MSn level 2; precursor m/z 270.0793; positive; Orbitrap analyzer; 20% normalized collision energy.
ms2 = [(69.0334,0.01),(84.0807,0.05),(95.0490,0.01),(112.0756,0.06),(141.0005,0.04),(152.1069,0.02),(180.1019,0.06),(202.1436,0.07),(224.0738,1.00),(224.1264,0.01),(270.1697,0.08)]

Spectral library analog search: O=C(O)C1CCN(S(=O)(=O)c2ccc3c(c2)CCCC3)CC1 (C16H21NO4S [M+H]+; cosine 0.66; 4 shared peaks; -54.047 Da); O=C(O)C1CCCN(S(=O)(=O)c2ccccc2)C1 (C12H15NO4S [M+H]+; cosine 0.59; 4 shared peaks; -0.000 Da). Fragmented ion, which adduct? [M+H]+. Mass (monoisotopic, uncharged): 269.0722. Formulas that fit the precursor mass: C10H17F2NOS2 (+0.2 ppm), C12H15NO4S (-0.6 ppm), C12H13ClFN3O (-4.1 ppm), C13H16FNS2 (+4.5 ppm); 11 CHNOPSFCl formulas within 5 ppm. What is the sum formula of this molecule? C12H15NO4S. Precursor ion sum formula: C12H16NO4S+. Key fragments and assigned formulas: 224.0738 C11H14NO2S+; 141.0005 C6H5O2S+; 112.0756 C6H10NO+; 84.0807 C5H10N+.
